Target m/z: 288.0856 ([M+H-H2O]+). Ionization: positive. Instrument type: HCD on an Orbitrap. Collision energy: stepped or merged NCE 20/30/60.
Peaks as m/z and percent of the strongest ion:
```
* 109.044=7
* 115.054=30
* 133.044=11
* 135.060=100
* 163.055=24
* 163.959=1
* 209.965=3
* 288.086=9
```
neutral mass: 305.0886
fragments: 163.055 C10H8FO+, 135.060 C9H8F+, 115.054 C9H7+
formula: C16H16FNO2S
rdbe: 9
smiles: O=C(NCC(O)c1cccs1)C1(c2ccc(F)cc2)CC1
